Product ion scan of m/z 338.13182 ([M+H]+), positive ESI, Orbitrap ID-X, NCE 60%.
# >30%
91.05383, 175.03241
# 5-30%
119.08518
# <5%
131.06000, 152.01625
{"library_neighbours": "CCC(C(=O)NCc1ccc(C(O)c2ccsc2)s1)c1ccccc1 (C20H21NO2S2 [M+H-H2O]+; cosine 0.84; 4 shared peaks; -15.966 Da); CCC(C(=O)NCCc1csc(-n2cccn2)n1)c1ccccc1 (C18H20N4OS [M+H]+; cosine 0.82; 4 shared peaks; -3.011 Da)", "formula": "C19H19N3OS", "precursor_ion": "C19H20N3OS+", "fragments": "175.03241 C9H7N2S+, 119.08518 C9H11+, 91.05383 C7H7+", "diagnostic_ions": "91.05383 = benzyl/tropylium", "smiles": "CCC(C(=O)NCc1nccnc1-c1cccs1)c1ccccc1"}
